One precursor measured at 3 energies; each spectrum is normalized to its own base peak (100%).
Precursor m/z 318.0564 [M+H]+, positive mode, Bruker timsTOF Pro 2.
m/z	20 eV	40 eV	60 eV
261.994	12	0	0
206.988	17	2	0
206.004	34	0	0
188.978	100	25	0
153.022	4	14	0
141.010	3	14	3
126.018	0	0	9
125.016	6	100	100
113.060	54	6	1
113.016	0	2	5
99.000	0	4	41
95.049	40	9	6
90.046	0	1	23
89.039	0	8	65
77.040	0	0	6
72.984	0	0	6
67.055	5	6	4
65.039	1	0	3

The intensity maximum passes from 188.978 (C7H6ClO2S+) at low energy to 125.016 (C7H6Cl+) at high energy.
Question: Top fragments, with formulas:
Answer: 261.994 C9H9ClNO4S+, 206.004 C7H9ClNO2S+, 188.978 C7H6ClO2S+, 125.016 C7H6Cl+, 113.060 C6H9O2+, 95.049 C6H7O+, 89.039 C7H5+
Question: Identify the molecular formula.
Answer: C13H16ClNO4S
Question: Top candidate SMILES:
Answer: C=C(C)CC(NS(=O)(=O)c1ccc(C)cc1Cl)C(=O)O
